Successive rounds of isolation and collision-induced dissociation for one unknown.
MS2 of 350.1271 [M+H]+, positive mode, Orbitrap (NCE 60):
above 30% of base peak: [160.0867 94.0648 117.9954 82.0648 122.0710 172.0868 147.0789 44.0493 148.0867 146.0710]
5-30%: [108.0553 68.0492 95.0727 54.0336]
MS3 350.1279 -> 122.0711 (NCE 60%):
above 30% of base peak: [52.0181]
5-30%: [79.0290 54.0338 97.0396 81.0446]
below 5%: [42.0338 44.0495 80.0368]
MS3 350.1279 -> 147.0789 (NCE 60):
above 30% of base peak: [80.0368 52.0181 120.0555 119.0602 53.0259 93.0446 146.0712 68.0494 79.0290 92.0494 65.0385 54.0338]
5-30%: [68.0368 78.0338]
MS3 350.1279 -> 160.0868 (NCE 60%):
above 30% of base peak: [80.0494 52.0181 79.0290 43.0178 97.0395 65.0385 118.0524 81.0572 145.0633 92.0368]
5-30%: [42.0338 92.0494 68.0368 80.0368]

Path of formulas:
C15H20N5O3S+ -(C9H12N2O3S)-> C6H8N3+
C15H20N5O3S+ -(C7H11N2O3S)-> C8H9N3+
C15H20N5O3S+ -(C6H10N2O3S)-> C9H10N3+
{"formula": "C15H19N5O3S", "smiles": "Cc1noc(C)c1S(=O)(=O)N1CC2CN(c3cnccn3)CC2C1"}
